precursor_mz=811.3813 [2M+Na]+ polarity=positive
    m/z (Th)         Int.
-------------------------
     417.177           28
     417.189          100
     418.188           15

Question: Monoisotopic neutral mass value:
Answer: 394.1980
Question: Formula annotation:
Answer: C20H25F3N4O
Question: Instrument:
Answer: Bruker timsTOF Pro 2
Question: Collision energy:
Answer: 20 eV
